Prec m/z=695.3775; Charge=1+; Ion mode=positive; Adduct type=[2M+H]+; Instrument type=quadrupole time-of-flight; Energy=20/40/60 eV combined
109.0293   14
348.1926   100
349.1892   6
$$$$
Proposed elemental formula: C18H25N3O4
Write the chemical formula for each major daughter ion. 348.1926 C18H26N3O4+; 109.0293 C6H5O2+
Enter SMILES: Cc1cocc1C(=O)N1CC(NC(=O)C2(C)CNC(=O)C2)C(C)(C)C1
Name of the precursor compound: N-[4,4-dimethyl-1-(4-methylfuran-3-carbonyl)pyrrolidin-3-yl]-3-methyl-5-oxopyrrolidine-3-carboxamide
